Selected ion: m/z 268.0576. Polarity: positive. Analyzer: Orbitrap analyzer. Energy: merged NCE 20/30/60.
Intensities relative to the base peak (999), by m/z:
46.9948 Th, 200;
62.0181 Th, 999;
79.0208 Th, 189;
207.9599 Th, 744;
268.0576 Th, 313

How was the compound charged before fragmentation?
[M+Na]+
Monoisotopic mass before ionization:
245.0688
Identify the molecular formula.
C13H11NO4
